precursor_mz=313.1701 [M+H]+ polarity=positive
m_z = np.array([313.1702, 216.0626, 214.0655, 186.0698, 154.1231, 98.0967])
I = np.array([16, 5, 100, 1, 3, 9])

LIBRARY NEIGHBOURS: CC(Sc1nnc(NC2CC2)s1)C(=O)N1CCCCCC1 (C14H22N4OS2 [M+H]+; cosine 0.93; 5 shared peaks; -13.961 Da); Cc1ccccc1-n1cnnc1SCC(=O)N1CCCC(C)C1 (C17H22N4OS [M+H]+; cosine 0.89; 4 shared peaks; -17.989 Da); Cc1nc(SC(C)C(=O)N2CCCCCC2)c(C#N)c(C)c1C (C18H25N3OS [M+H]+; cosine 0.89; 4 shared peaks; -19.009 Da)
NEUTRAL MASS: 312.1620
FORMULA: C14H24N4O2S
FRAGMENTS: 214.0655 C8H12N3O2S+; 98.0967 C6H12N+
GROUPS: amide; methoxy; thioether
SMILES: COCCn1cnnc1SC(C)C(=O)N1CCCCCC1
INSTRUMENT: Bruker timsTOF Pro 2
COLLISION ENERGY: 20 eV
CCS: 173.2
